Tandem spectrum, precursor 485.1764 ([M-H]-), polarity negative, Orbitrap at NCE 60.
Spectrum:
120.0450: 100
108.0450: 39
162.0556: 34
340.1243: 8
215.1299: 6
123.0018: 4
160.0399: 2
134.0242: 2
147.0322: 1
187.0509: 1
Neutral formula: C26H26N6O2S
Give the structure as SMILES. C=CC(=O)Nc1cccc(Oc2nc(Nc3ccc(N4CCN(C)CC4)cc3)nc3ccsc23)c1
Proposed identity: Olmutinib
